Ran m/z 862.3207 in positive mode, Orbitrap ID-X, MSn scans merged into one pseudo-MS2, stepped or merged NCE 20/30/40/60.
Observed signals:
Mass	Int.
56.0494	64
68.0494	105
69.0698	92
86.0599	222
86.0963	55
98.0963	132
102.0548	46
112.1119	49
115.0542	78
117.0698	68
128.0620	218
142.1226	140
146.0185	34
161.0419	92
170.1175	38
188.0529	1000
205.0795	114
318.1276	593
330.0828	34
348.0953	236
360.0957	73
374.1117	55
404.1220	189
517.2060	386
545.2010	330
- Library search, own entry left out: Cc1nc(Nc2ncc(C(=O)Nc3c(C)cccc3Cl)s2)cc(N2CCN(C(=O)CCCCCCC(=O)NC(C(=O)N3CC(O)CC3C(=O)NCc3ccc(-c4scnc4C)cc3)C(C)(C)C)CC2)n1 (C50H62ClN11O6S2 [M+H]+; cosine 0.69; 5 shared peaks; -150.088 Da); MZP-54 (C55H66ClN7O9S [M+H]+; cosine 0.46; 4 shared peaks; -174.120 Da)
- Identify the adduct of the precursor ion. [M+H]+
- Assigned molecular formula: C43H46F3N7O7S
- Product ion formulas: 517.2060 C26H28F3N4O4+, 404.1220 C20H17F3N3O3+, 360.0957 C18H13F3N3O2+, 348.0953 C17H13F3N3O2+
- Elucidated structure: Cc1ncsc1-c1ccc(CNC(=O)C2CC(O)CN2C(=O)C(NC(=O)COCCOc2ccc(-c3cc(Nc4ccc(OC(F)(F)F)cc4)ncn3)cc2)C(C)(C)C)cc1
